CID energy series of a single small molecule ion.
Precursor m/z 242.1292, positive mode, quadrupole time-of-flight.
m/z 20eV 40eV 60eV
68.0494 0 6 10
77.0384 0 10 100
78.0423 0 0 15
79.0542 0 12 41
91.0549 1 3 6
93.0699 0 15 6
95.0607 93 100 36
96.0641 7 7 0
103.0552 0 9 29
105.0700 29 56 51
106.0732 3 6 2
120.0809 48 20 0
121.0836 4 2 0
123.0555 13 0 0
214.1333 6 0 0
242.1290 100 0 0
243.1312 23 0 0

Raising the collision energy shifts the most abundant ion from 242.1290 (C14H16N3O+) to 77.0384 (C6H5+).
{"adduct": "[M+H]+", "formula": "C14H15N3O", "smiles": "Cc1cccc(CNC(=O)c2cnc(C)cn2)c1"}
